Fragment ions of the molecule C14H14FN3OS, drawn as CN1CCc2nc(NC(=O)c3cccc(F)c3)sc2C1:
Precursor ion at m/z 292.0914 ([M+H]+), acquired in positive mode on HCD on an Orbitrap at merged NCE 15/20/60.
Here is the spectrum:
strong, >30% at m/z 123.0237 / 249.0492.
medium, 5-30% at m/z 44.0493 / 113.0393 / 292.0918.
